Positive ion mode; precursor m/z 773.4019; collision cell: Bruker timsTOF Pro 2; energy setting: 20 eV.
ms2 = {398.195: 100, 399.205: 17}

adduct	[2M+Na]+
formula	C22H25N5O
rdbe	13
